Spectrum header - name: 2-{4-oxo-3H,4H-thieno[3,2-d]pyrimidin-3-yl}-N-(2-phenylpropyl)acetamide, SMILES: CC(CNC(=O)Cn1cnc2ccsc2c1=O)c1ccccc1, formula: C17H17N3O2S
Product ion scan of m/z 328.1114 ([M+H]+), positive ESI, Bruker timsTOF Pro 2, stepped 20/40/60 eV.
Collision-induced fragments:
ions:
- [328.1119, 100]
- [193.0073, 22]
- [165.0122, 17]
- [153.0124, 49]
- [135.9857, 5]
- [135.0018, 10]
- [131.0858, 11]
- [126.0015, 6]
- [119.0858, 6]
- [105.0702, 23]
- [103.0543, 3]
- [91.0544, 45]
